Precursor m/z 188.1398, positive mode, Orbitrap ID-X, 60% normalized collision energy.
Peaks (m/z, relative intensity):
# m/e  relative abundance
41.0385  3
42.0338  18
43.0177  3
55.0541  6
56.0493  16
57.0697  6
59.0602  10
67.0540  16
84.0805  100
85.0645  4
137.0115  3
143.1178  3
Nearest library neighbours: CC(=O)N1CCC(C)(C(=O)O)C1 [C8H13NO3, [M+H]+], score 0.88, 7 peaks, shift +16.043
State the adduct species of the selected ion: [M+H]+
Which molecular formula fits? C8H17N3O2
Major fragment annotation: 84.0805 C5H10N+, 56.0493 C3H6N+, 42.0338 C2H4N+
Notable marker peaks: 57.0697 = butyl cation
Class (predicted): Amino acids, peptides, and analogues
Compound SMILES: CC(N)=NCCCCC(N)C(=O)O
Compound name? (2S)-2-amino-6-(ethanimidoylamino)hexanoic acid
